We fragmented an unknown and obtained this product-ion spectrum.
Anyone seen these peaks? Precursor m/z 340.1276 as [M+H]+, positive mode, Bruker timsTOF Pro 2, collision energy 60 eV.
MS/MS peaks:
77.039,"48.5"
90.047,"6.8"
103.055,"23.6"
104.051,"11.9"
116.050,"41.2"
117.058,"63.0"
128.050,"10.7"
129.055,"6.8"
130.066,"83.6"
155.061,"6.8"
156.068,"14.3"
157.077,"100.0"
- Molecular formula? C16H16F3N3O2
- Compound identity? (3S,4S)-1-[(1-phenyl-1H-pyrazol-3-yl)methyl]-4-(trifluoromethyl)pyrrolidine-3-carboxylic acid
- Predicted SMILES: O=C(O)C1CN(Cc2ccn(-c3ccccc3)n2)CC1C(F)(F)F
